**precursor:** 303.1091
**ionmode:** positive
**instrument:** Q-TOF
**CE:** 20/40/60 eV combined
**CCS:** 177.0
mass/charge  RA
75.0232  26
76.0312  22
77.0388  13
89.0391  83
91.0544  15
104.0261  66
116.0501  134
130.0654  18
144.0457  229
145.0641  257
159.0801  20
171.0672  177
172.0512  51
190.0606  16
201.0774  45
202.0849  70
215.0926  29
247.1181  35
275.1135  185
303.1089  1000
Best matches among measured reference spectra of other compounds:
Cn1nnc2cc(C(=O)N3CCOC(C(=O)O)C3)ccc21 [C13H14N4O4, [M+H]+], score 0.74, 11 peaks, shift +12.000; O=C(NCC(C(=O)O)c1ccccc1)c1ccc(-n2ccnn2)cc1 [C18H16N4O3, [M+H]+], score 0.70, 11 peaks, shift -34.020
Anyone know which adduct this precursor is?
[M+H]+
Formula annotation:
C14H14N4O4
Product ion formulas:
275.1135 C13H15N4O3+; 171.0672 C9H7N4+; 145.0641 C10H9O+; 144.0457 C9H6NO+; 116.0501 C8H6N+
Name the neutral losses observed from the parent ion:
CO (carbon monoxide) to 275.1135
Compound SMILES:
O=C(O)C1CN(C(=O)c2ccc(-n3ccnn3)cc2)CCO1
